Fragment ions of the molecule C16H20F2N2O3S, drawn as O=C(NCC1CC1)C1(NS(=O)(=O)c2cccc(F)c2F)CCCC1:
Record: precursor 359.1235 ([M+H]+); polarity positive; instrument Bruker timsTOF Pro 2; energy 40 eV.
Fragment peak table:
Tall (> 30 %) | 113.020 [C6H3F2+], 176.983 [C6H3F2O2S+], 260.055 [C11H12F2NO2S+]
Medium (5–30 %) | 82.066 [C5H8N+], 84.081 [C5H10N+], 95.050, 112.076 [C6H10NO+], 141.026, 160.987 [C6H3F2OS+], 194.009 [C6H6F2NO2S+]
Short (≤ 5 %) | 79.054 [C6H7+], 100.076 [C5H10NO+], 166.124, 178.999 [C6H5F2O2S+]
Ion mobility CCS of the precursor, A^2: 177.6
